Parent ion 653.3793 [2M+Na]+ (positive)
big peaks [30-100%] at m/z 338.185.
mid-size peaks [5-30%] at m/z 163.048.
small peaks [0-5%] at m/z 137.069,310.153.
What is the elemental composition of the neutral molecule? C18H25N3O2
Which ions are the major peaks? 338.185 C18H25N3NaO2+, 163.048 C6H8N2NaO2+, 137.069 C5H10N2NaO+
Canonical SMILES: c1ccccc1CC1(CNC(=O)NCC(=O)NC2CC2)CCC1
Which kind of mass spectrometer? Bruker timsTOF Pro 2
Collision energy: 60 eV
CCS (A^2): 259.3
